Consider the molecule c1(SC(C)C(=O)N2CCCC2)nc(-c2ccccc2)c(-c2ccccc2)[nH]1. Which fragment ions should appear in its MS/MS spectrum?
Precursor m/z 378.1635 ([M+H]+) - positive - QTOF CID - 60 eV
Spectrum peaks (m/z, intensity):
{"mz": [98.0967,167.0857,193.0891,219.0913,245.1079,252.0713,253.0793,279.0947],
 "intensity": [48,10,100,9,7,8,6,6],
 "label": ["C6H12N+","","","C15H11N2+","","C15H12N2S+","C15H13N2S+","C17H15N2S+"]}
